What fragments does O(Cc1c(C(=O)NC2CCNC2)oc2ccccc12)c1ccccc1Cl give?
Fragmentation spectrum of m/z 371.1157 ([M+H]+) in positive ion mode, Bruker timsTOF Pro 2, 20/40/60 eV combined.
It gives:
strong (>30%): 243.1132 [C14H15N2O2+] 83.0608 [C4H7N2+] 133.0652 [C9H9O+] 371.1161 [C20H20ClN2O3+] 111.0556 [C5H7N2O+] 159.0443 [C10H7O2+]
medium (5-30%): 176.0710 [C10H10NO2+] 105.0703 [C8H9+] 68.0501 [C4H6N+] 70.0656 [C4H8N+] 103.0546 [C8H7+] 174.0553 [C10H8NO2+]
Ion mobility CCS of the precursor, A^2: 188.3
